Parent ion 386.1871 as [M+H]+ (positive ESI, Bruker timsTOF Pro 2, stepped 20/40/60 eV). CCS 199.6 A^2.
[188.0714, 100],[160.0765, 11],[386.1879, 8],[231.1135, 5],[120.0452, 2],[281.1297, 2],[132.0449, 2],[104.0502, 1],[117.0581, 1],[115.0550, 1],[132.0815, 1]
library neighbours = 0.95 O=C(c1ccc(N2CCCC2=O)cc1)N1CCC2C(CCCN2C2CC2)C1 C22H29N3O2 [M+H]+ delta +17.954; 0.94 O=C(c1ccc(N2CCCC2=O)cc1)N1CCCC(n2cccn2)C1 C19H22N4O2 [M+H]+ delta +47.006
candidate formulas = C18H29Cl2N5 (-0.5 ppm), C24H23N3O2 (+2.1 ppm), C11H28ClN9O2S (+6.0 ppm), C9H21F6N9O (+6.5 ppm), C12H20F5N9 (+9.5 ppm); 75 CHNOPSFCl formulas within 10 ppm
formula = C24H23N3O2
rdbe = 15
groups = amide; lactam; benzene ring
smiles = O=C1CCCN1c1ccc(C(=O)N2CCn3cccc3C2c2ccccc2)cc1
